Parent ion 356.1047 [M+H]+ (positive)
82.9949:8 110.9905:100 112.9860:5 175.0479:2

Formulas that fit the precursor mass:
C16H16F3N3OS (+2.3 ppm), C10H21N5O5S2 (-2.8 ppm), C21H13N3O3 (+4.9 ppm), C18H17ClF3NO (+6.6 ppm); 99 CHNOPSFCl formulas within 10 ppm
Identify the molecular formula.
C16H16F3N3OS
Major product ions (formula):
110.9905 C5H3OS+; 82.9949 C4H3S+
Deduced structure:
O=C(c1cccs1)N1CCCN(c2ccc(C(F)(F)F)cn2)CC1
Identify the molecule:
1-(thiophene-2-carbonyl)-4-[5-(trifluoromethyl)pyridin-2-yl]-1,4-diazepane
MS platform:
Bruker timsTOF Pro 2
Collision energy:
60 eV
Collision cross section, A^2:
170.6
